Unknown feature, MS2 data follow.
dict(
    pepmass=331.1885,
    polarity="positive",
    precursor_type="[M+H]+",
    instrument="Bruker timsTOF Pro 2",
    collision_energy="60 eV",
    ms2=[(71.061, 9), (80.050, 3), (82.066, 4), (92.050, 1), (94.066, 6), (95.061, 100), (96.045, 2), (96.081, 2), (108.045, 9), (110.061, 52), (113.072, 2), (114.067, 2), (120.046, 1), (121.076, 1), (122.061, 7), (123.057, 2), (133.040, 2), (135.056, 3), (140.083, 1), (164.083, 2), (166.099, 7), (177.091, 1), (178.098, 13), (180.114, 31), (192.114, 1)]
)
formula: C16H22N6O2
smiles: CN(C)c1nc(O)cc(C2CCN(C(=O)Cc3cnn(C)c3)C2)n1
